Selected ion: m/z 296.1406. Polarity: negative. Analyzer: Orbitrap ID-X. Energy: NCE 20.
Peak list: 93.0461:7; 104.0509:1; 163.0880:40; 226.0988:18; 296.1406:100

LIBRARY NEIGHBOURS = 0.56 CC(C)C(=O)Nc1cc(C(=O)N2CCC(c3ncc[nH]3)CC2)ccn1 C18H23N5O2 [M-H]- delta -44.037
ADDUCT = [M-H]-
CANDIDATE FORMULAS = C9H21ClFN7O (-0.5 ppm), C17H19N3O2 (+0.5 ppm), C10H19N9S (-1.8 ppm), C12H22F3N3S (-2.6 ppm); 11 CHNOPSFCl formulas within 5 ppm
FORMULA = C17H19N3O2
SMILES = CC(C)C(=O)Nc1cc(C(=O)NCc2ccccc2)ccn1
